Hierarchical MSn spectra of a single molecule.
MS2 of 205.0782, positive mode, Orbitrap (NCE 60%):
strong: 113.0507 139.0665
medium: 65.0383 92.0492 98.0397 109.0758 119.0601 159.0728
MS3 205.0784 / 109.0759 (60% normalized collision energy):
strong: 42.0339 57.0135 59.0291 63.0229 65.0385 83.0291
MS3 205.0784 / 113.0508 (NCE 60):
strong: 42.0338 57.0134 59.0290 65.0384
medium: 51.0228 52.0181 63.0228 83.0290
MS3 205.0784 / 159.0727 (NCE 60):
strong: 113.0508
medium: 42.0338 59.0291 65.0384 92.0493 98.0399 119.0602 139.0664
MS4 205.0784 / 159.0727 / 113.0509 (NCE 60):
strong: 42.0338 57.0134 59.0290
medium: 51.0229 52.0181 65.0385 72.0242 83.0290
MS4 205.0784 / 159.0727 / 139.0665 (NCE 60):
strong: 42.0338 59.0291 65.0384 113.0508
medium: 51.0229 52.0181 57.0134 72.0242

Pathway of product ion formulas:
C8H11F2N2O2+, minus C2H2F2O2 gives C6H9N2+
C8H11F2N2O2+, minus C3H5FO2 gives C5H6FN2+
C8H11F2N2O2+, minus CH2O2 gives C7H9F2N2+, minus C2H3F gives C5H6FN2+
C8H11F2N2O2+, minus CH2O2 gives C7H9F2N2+, minus FH gives C7H8FN2+
Adduct: [M+H]+. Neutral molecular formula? C8H10F2N2O2. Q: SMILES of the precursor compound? Cc1cc(C(F)F)nn1C(C)C(=O)O.
